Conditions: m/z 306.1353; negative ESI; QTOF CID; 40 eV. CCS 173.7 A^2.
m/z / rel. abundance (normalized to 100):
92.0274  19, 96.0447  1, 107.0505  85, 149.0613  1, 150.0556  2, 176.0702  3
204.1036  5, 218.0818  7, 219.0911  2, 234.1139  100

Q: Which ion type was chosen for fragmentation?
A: [M-H]-
Q: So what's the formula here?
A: C16H21NO5
Q: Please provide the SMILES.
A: COc1cccc(C(=O)N(CCC(=O)O)C2CCOCC2)c1
